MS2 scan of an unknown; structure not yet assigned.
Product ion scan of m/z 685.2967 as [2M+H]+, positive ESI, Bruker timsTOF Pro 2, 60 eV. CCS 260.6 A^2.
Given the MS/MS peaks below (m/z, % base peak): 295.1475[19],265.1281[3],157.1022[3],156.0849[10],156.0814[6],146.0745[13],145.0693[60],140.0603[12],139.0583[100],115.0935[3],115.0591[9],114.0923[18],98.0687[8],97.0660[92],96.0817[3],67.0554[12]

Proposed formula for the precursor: C32H53N4O4S4+
What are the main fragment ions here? 295.1475 C15H23N2O2S+; 145.0693 C7H13OS+; 139.0583 C8H11S+; 114.0923 C6H12NO+; 97.0660 C6H9O+
State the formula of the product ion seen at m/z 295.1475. C15H23N2O2S+
Neutral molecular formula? C16H26N2O2S2
Determine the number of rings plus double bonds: 5
In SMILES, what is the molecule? CSC1(CNC(=O)NC(C)Cc2ccc(C)s2)CCOCC1
